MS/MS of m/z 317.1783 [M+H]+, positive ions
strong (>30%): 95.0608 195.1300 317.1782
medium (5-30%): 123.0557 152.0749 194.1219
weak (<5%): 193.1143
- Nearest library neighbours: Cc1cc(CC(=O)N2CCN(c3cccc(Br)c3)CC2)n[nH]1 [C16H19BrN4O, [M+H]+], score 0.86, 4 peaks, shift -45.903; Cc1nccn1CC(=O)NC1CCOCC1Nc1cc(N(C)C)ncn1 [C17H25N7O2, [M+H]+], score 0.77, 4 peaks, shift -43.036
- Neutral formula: C17H21FN4O
- Label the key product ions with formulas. 195.1300 C11H16FN2+, 194.1219 C11H15FN2+, 152.0749 C8H9FN2+, 123.0557 C6H7N2O+, 95.0608 C5H7N2+
- Ring/double-bond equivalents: 9
- Report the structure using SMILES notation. CCCN1CCN(C(=O)Cc2ccn(C)n2)c2cc(F)ccc21
- MS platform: Bruker timsTOF Pro 2
- CE: 20 eV
- CCS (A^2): 177.4
